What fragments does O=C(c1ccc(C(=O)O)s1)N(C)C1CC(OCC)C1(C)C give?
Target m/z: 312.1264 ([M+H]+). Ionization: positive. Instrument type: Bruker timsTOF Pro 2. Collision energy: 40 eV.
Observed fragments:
M/Z | RA %
:--- | :---
79.055 | 6
81.071 | 12
110.991 | 22
154.980 | 100
